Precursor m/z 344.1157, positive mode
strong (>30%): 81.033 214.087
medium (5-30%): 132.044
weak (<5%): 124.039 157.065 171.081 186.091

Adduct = [M+H]+
Formula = C18H18ClN3O2
Fragments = 214.087 C13H12NO2+, 186.091 C12H12NO+, 132.044 C8H6NO+, 81.033 C5H5O+
Smiles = c1ccc(CNC(=O)c2ccc(Cn3nc(C)c(Cl)c3C)o2)cc1
Instrument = Orbitrap ID-X
Collision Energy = NCE 20%
